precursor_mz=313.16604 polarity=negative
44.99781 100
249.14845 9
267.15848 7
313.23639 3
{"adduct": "[M+HCOO]-", "formula": "C15H24O4", "class": "Organoheterocyclic compounds > Oxepanes", "smiles": "C(=C)(C)C1CC(O)C(C)C12CC(O)C1(C)OC1C2O", "instrument": "Orbitrap ID-X", "collision_energy": "NCE 20"}
